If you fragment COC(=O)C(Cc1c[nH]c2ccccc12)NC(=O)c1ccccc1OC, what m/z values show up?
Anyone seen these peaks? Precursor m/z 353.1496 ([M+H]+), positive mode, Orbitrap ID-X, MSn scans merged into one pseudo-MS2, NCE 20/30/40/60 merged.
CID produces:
over 30%: m/z 77.0385 92.0256 135.0438
5 to 30%: m/z 51.0229 63.0228 64.0307 95.0490 105.0446 293.1281
up to 5%: m/z 53.0385 79.0540 105.0334
